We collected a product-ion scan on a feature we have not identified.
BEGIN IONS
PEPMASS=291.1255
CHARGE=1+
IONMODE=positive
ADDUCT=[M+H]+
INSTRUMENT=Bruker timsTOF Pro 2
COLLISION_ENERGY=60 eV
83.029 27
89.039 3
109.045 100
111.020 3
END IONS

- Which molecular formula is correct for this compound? C14H15FN4O2
- Which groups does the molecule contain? methoxy, urea, benzene ring, pyrimidine, aryl fluoride
- Molecular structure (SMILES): COc1cc(NC(=O)N(C)Cc2ccc(F)cc2)ncn1
- Exam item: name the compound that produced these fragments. 1-[(4-fluorophenyl)methyl]-3-(6-methoxypyrimidin-4-yl)-1-methylurea
